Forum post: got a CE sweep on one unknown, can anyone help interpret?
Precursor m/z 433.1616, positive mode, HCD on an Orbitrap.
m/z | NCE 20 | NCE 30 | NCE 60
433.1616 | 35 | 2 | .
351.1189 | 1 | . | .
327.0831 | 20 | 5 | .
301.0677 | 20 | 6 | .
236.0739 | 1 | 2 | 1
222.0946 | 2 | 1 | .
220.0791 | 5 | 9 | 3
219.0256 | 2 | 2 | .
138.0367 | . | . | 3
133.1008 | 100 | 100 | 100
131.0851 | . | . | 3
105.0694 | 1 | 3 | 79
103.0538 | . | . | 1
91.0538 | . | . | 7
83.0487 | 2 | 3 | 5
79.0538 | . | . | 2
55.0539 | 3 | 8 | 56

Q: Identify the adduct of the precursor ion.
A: [M+H]+
Q: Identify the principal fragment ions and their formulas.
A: 327.0831 C14H19N2O3S2+, 301.0677 C12H17N2O3S2+, 133.1008 C10H13+, 105.0694 C8H9+, 55.0539 C4H7+
Q: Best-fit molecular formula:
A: C22H28N2O3S2
Q: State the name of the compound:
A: 5-CYCLOBUTANECARBONYL-N-[1-(4-ETHYLPHENYL)ETHYL]-4H,5H,6H,7H-THIENO[3,2-C]PYRIDINE-2-SULFONAMIDE
Q: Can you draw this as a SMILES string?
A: CCc1ccc(C(C)NS(=O)(=O)c2cc3c(s2)CCN(C(=O)C2CCC2)C3)cc1
